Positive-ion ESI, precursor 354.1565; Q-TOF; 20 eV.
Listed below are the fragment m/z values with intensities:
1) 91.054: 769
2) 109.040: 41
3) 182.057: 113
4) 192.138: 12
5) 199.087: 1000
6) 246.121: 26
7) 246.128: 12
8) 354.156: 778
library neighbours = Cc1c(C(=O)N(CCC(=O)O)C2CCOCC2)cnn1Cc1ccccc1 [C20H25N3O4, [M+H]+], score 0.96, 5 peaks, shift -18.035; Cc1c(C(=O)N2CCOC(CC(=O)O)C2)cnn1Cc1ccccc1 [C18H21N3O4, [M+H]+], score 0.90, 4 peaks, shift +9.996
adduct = [M+H]+
neutral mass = 353.1488
formula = C18H19N5O3
precursor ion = C18H20N5O3+
fragments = 199.087 C12H11N2O+, 182.057 C7H8N3O3+, 109.040 C5H5N2O+, 91.054 C7H7+
smiles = Cc1c(C(=O)N2CCC3(C2)NC(=O)NC3=O)cnn1Cc1ccccc1
